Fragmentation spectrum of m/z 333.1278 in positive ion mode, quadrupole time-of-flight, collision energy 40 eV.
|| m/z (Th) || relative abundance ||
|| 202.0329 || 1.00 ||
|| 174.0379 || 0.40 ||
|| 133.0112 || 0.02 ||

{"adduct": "[M+H]+", "neutral_mass": "332.1195", "candidate_formulas": "C17H20N2O3S (+3.2 ppm), C10H17FN8O2S (+7.8 ppm), C9H19ClF2N6O3 (+9.0 ppm); 74 CHNOPSFCl formulas within 10 ppm", "formula": "C17H20N2O3S", "precursor_ion": "C17H21N2O3S+", "fragments": "202.0329 C11H8NOS+, 174.0379 C10H8NS+", "smiles": "Cc1nc(-c2ccc(C(=O)N3CC(O)CC3(C)CO)cc2)cs1", "name": "5-(hydroxymethyl)-5-methyl-1-[4-(2-methyl-1,3-thiazol-4-yl)benzoyl]pyrrolidin-3-ol"}
